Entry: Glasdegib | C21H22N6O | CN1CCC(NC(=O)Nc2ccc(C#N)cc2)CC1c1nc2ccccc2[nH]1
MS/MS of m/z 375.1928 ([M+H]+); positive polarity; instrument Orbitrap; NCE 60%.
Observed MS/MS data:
high (> 30 %): 96.080
mid (5–30 %): 119.060
low (≤ 5 %): 94.065; 68.049
